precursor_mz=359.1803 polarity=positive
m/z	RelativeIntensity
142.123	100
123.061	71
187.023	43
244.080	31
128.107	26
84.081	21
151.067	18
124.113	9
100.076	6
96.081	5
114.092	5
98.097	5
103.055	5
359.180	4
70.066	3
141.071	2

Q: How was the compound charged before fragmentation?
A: [M+H]+
Q: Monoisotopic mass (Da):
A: 358.1726
Q: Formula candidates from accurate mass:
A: C11H27ClN6O5 (-0.3 ppm), C17H27FN2O3S (+1.1 ppm), C12H28ClFN6OS (+3.5 ppm), C14H25F3N2O5 (+4.1 ppm), C20H26N2O2S (+4.3 ppm); 65 CHNOPSFCl formulas within 10 ppm
Q: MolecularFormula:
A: C17H27FN2O3S
Q: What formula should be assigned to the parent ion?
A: C17H28FN2O3S+
Q: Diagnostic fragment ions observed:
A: 100.076 = methylene-morpholinium
Q: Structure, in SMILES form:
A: Cc1cc(S(=O)(=O)N(C)CCN2CC(C)OC(C)C2)cc(C)c1F
Q: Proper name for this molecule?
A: N-{2-[(2R,6S)-2,6-dimethylmorpholin-4-yl]ethyl}-4-fluoro-N,3,5-trimethylbenzene-1-sulfonamide
Q: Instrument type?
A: Bruker timsTOF Pro 2
Q: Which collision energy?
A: 40 eV
Q: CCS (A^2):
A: 186.2
